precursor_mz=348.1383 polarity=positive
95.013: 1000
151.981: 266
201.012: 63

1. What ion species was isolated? [M+H]+
2. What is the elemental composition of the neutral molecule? C17H21N3O3S
3. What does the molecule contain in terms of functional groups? amide, tertiary amine, furan, thiophene
4. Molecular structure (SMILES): CCN(CCNC(=O)c1sccc1NC(=O)c1ccoc1)C1CC1
5. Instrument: Bruker timsTOF Pro 2
6. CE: 60 eV
7. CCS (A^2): 180.0
